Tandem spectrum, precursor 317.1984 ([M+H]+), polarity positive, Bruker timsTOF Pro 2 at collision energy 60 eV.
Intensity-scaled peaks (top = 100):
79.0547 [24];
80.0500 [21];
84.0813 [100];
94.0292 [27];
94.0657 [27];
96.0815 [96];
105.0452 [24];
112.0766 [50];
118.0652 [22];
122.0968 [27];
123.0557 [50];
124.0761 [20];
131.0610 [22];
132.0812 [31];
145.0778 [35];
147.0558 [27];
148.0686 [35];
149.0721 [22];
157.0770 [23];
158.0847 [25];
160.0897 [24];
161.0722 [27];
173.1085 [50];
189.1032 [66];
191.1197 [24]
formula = C17H24N4O2
smiles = NC(=O)c1cc(N2CCC(CN3CCCCC3=O)CC2)ccn1
